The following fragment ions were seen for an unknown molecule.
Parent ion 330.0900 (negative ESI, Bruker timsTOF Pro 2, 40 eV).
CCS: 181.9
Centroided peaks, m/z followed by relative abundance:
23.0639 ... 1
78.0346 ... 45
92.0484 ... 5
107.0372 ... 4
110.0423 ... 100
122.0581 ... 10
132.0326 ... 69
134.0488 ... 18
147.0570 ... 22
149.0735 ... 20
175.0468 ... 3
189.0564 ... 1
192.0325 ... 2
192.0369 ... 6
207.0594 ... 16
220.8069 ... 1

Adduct [M-H]- -> M = 330.0900 + 1.0073 = 331.0973 Da
Taking C16H14FN3O4 from the 68 candidates at 10 ppm (+1.3 ppm error, RDBE 11).
Annotated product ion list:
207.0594 C10H8FN2O2-, loss of C6H5NO2
134.0488 C7H6N2O-, loss of C9H7FNO3
132.0326 C7H4N2O-, loss of C9H9FNO3
110.0423 C6H5FN-, loss of C10H8N2O4
78.0346 C5H4N-, loss of C11H9FN2O4
Hence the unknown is CN(CC(=O)Nc1cccc(F)c1)C(=O)c1ccc(C(=O)O)nc1, corresponding to C16H14FN3O4.
